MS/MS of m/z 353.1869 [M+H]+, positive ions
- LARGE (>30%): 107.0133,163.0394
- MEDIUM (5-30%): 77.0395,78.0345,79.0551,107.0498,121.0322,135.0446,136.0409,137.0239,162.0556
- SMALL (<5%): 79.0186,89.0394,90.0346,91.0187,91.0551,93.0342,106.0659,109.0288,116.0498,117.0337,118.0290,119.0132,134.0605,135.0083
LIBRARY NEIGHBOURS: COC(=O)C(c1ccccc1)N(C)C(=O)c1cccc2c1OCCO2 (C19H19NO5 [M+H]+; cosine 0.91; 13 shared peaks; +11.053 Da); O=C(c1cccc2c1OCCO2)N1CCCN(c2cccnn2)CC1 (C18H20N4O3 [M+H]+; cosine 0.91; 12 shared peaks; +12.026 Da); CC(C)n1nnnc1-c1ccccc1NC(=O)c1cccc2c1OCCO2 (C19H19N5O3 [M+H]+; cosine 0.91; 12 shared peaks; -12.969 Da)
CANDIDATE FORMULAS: C21H24N2O3 (+2.6 ppm), C21H24F4 (-5.1 ppm), C17H30ClFO4 (-5.8 ppm), C15H29ClN2O5 (+8.9 ppm); 47 CHNOPSFCl formulas within 10 ppm
FORMULA: C21H24N2O3
FRAGMENTS: 163.0394 C9H7O3+; 162.0556 C9H8NO2+; 137.0239 C7H5O3+; 135.0446 C8H7O2+; 107.0498 C7H7O+; 107.0133 C6H3O2+; 79.0551 C6H7+; 77.0395 C6H5+
DIAGNOSTIC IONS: 77.0395 = phenyl
SMILES: O=C(c1cccc2c1OCCO2)N(CC1CCCCC1)c1ccccn1
NAME: N-(cyclohexylmethyl)-N-(pyridin-2-yl)-2,3-dihydro-1,4-benzodioxine-5-carboxamide
INSTRUMENT: Bruker timsTOF Pro 2
COLLISION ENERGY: 60 eV
CCS: 185.4
